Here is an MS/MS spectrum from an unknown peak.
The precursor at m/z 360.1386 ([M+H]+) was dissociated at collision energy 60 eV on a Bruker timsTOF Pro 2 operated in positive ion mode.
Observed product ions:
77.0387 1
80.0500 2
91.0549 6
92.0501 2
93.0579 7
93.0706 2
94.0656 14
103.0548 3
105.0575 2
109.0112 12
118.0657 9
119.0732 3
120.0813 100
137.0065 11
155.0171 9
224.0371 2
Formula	C18H21N3O3S
Rdbe	10
Smiles	C(C)(Cc1ccncc1)NC(=O)N1CCS(=O)(=O)c2ccccc2C1
